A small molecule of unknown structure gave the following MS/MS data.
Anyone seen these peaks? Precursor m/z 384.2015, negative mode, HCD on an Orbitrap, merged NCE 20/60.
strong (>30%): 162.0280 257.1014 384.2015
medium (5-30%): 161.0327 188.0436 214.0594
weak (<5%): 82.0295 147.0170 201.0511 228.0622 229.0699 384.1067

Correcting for [M-H]-, the parent compound comes out at 384.2015 + 1.0073 = 385.2088 Da.
How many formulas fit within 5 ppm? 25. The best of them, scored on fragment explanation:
C18H26F3N5O -0.4 ppm, 97%
C15H27N7O5 +3.7 ppm, 100%
C13H29F2N7O2S +4.2 ppm, 100%
Fragments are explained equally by C18H26F3N5O and C15H27N7O5; identified formula C18H26F3N5O (-0.4 ppm, RDBE 7).
Fragment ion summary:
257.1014 C11H12F3N4-, loss of C7H13NO
214.0594 C9H7F3N3-, loss of C9H18N2O
188.0436 C7H5F3N3-, loss of C11H20N2O
162.0280 C5H3F3N3-, loss of C13H22N2O
161.0327 C6H4F3N2-, loss of C12H21N3O
Fragment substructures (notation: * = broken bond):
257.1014 *CN1CCC(Nc2cc(C(F)(F)F)ncn2)CC1
162.0280 *Nc1cc(C(F)(F)F)ncn1
Best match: O=C(CN1CCC(Nc2cc(C(F)(F)F)ncn2)CC1)N1CCCCCC1 [C18H26F3N5O]
